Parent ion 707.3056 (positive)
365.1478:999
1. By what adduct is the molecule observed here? [2M+Na]+
2. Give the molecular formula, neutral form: C19H22N2O4
3. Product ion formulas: 365.1478 C19H22N2NaO4+
4. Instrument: Bruker timsTOF Pro 2
5. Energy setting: 20/40/60 eV combined
6. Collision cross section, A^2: 264.7
